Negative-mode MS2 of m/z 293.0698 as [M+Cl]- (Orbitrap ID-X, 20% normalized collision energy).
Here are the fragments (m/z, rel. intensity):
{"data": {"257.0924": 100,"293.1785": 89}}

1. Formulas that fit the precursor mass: C14H14N2O3 (-0.2 ppm), C6H16ClFN6O2 (-1.3 ppm), C10H18F3O2P (+2.9 ppm), C9H17F3N2OS (-3.8 ppm), C8H15N6O2P (+3.8 ppm); 13 CHNOPSFCl formulas within 5 ppm
2. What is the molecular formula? C14H14N2O3
3. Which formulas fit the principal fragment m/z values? 257.0924 C14H13N2O3-
4. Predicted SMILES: Cn1cc(C(=O)NC2(C(=O)O)CC2)c2ccccc21
